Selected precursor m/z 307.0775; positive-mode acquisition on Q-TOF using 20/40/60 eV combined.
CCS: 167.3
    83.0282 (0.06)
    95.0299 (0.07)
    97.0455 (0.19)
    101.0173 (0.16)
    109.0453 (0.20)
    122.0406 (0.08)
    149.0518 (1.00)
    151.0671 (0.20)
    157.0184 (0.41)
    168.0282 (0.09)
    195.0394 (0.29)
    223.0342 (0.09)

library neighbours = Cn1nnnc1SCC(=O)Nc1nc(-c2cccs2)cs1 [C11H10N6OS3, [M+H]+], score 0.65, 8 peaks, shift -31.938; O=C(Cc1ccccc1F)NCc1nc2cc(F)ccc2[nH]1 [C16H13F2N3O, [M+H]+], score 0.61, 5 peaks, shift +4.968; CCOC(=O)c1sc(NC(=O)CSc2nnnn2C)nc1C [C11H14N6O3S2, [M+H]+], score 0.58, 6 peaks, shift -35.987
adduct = [M+H]+
neutral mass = 306.0699
formula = C12H11FN6OS
diagnostic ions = 109.0453 = fluorobenzyl
smiles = n1nnc(SCc2nc(-c3ccc(C)c(F)c3)no2)n1C
